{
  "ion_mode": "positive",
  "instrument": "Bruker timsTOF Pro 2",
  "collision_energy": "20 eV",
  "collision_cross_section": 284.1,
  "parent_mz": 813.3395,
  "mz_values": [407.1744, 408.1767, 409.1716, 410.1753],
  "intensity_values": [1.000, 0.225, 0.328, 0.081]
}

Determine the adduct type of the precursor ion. [2M+H]+
Monoisotopic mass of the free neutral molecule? 406.1659
Elemental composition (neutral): C21H27ClN2O4
Suggested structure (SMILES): CC(=O)N1CCN(C(=O)c2cc(Cl)c3c(c2)OCCCO3)CC12CCCCC2
